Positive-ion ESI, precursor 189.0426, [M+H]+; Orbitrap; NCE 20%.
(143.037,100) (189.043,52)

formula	C7H9ClN2O2
smiles	C(=O)(O)Cn1nc(C)c(Cl)c1C
